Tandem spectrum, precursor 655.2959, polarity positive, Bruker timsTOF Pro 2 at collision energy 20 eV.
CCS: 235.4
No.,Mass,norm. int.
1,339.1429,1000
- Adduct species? [2M+Na]+
- what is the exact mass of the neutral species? 316.1535
- State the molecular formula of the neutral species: C16H20N4O3
